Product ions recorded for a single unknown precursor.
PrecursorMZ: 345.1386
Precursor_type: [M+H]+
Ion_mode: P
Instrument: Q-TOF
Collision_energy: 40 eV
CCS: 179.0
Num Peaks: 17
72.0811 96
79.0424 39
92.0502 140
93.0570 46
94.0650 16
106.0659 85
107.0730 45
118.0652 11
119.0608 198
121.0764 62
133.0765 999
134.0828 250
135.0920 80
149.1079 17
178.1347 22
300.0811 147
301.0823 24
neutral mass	344.1307
precursor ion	C17H21N4O2S+
formula	C17H20N4O2S
rdbe	10
smiles	CN(C)CCN(Cc1ccccn1)S(=O)(=O)c1ccc(C#N)cc1
name	4-cyano-N-[2-(dimethylamino)ethyl]-N-[(pyridin-2-yl)methyl]benzene-1-sulfonamide
